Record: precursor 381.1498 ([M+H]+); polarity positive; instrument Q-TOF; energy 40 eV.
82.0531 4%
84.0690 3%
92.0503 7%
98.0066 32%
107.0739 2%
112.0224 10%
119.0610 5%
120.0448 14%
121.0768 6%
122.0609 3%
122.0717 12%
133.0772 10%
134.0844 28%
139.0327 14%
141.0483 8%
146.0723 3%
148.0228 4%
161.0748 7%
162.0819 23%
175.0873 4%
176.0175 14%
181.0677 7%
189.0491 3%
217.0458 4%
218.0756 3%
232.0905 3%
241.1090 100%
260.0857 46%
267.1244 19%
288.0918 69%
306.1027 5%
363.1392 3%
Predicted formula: C19H20N6OS
Can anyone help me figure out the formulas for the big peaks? 288.0918 C13H14N5OS+; 267.1244 C15H15N4O+; 241.1090 C13H13N4O+; 139.0327 C6H7N2S+; 134.0844 C8H10N2+; 122.0717 C6H8N3+; 120.0448 C7H6NO+; 98.0066 C4H4NS+
Contained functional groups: amide, tertiary amine, benzene ring, piperazine, thiazole
Structure, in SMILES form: O=C(Nc1ccccc1)c1ccc(N2CCN(Cc3cscn3)CC2)nn1
